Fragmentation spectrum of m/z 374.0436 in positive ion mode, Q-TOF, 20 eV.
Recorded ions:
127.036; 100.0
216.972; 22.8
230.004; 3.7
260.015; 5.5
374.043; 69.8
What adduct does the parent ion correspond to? [M+H]+
What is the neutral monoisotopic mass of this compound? 373.0351
Annotated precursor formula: C16H15ClF2NO3S+
Annotate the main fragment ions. 260.015 C10H11ClNO3S+, 216.972 C8H6ClO3S+, 127.036 C7H5F2+
State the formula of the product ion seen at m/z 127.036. C7H5F2+
Which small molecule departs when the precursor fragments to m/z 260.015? C6H4F2
Assigned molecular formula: C16H14ClF2NO3S
Count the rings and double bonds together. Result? 9
Detected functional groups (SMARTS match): amide; benzene ring; aryl fluoride; aryl chloride
Elucidated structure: CN(Cc1ccc(F)cc1F)C(=O)c1cc(S(C)(=O)=O)ccc1Cl
